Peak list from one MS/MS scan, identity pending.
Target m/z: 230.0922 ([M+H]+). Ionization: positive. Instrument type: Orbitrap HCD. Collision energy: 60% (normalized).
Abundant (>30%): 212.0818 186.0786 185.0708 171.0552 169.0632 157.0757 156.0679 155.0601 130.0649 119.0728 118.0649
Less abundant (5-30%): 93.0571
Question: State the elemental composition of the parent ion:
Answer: C12H12N3O2+
Question: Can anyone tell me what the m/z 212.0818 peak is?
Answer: C12H10N3O+
Question: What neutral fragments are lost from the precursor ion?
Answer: H2O (water) to 212.0818
Question: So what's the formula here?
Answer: C12H11N3O2
Question: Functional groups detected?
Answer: methoxy; pyridine
Question: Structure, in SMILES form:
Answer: COc1cc(C=NO)nc(-c2ccccn2)c1
Question: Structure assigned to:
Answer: (E)-4-Methoxy(2,2'-bipyridine)-6-carboxaldehyde oxime
